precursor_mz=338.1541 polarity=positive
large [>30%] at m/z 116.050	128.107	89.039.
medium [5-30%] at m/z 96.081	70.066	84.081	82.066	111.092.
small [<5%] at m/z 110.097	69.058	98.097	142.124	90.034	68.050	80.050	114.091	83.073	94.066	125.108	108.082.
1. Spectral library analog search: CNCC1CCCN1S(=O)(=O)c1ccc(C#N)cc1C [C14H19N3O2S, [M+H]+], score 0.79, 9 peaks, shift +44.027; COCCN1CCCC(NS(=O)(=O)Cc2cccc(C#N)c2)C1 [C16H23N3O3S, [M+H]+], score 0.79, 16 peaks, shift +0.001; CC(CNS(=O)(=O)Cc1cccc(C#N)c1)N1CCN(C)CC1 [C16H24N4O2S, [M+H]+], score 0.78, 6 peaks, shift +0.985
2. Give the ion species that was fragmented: [M+H]+
3. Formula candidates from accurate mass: C11H18F3N7O2 (-1.7 ppm), C16H23N3O3S (+2.4 ppm), C15H28ClNO3S (-3.0 ppm), C13H24F5NOS (-9.1 ppm); 47 CHNOPSFCl formulas within 10 ppm
4. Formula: C16H23N3O3S
5. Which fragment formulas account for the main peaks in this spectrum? 128.107 C7H14NO+, 116.050 C8H6N+, 96.081 C6H10N+, 89.039 C7H5+, 70.066 C4H8N+
6. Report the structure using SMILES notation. COCCN1CCCC1CNS(=O)(=O)Cc1cccc(C#N)c1
7. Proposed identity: 1-(3-cyanophenyl)-N-{[1-(2-methoxyethyl)pyrrolidin-2-yl]methyl}methanesulfonamide
8. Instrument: Bruker timsTOF Pro 2
9. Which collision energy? 60 eV
10. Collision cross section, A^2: 174.5
